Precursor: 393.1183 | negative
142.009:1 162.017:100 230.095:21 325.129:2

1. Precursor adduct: [M-H]-
2. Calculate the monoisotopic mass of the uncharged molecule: 394.1253
3. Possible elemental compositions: C18H17F3N4O3 (+0.8 ppm), C15H26F4O3S2 (-0.9 ppm), C13H28FO8PS (+7.4 ppm), C21H22N4S2 (-7.6 ppm); 161 CHNOPSFCl formulas within 10 ppm
4. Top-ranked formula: C18H17F3N4O3
5. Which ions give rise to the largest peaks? 162.017 C6H3F3NO-
6. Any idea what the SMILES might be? n1ccc(C(=O)NCCOc2ncccc2C(F)(F)F)cc1NC(=O)C1CC1
7. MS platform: Bruker timsTOF Pro 2
8. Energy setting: 20 eV
9. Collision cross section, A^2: 200.1
